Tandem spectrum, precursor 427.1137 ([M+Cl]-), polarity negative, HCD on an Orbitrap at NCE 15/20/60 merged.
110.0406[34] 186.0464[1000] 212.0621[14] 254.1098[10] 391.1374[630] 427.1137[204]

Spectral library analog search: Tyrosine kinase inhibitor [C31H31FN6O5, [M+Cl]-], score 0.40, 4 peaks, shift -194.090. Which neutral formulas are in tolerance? C11H27Cl2FN8S (+0.6 ppm), C22H18F2N4O (-1.5 ppm), C17H21FN6O2S (+3.1 ppm), C9H17F5N10O2 (-3.3 ppm); 67 CHNOPSFCl formulas within 5 ppm. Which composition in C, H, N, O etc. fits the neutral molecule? C22H18F2N4O. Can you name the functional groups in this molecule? amide; nitrile; benzene ring; pyridine; piperidine; aryl fluoride. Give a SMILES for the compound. N#Cc1cnc2ccc(F)cc2c1N1CCC(C(=O)Nc2ccc(F)cc2)CC1.
